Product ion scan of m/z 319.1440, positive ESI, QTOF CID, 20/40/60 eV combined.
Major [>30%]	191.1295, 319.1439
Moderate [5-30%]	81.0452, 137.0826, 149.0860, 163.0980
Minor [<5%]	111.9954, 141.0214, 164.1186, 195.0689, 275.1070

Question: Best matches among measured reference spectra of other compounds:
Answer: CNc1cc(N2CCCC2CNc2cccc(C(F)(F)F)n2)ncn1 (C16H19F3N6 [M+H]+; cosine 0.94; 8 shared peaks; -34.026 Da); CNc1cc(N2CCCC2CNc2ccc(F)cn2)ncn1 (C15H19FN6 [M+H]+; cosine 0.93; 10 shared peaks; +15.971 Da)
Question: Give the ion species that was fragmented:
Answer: [M+H]+
Question: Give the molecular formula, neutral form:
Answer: C15H19ClN6
Question: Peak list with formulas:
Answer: 191.1295 C10H15N4+; 163.0980 C8H11N4+; 137.0826 C6H9N4+; 81.0452 C4H5N2+
Question: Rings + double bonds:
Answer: 9
Question: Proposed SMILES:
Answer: CNc1cc(N2CCCC2CNc2ccc(Cl)cn2)ncn1
